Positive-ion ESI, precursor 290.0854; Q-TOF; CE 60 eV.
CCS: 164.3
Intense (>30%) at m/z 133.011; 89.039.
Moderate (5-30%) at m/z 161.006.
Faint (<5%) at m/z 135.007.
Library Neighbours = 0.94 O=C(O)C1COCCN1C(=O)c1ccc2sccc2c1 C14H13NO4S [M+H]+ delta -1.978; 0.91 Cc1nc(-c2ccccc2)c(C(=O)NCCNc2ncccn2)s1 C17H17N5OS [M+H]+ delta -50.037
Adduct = [M+H]+
Formula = C15H15NO3S
Name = methyl 1-(1-benzothiophene-5-carbonyl)pyrrolidine-2-carboxylate
Smiles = COC(=O)C1CCCN1C(=O)c1ccc2sccc2c1
